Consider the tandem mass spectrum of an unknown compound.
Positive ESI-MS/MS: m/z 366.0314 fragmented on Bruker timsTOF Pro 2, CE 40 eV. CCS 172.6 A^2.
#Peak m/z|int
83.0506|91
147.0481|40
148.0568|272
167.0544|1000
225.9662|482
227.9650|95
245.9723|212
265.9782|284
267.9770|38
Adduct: [M+H]+
Formula: C14H15BrF3NO2
Smiles: O=C(NC(CO)c1ccc(Br)cc1C(F)(F)F)C1CCC1
Name: N-{1-[4-bromo-2-(trifluoromethyl)phenyl]-2-hydroxyethyl}cyclobutanecarboxamide
